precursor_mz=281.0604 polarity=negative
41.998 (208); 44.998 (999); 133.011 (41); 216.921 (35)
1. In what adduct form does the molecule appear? [M+HCOO]-
2. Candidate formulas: C9H6F2N6 (0.0 ppm), C11H9F5 (-1.0 ppm), C11H12N2O2S (+1.1 ppm), C10H14ClFO3 (+2.7 ppm), C6H13ClN6S (+4.7 ppm); 10 CHNOPSFCl formulas within 5 ppm
3. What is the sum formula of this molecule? C11H12N2O2S
4. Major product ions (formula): 133.011 C8H5S-; 44.998 CHO2-; 41.998 CNO-
5. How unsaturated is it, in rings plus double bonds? 7
6. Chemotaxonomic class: 1-benzothiophenes
7. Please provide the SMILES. CC(c1cc2ccccc2s1)N(O)C(N)=O
8. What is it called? Zileuton
9. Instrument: Orbitrap ID-X
10. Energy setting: NCE 60
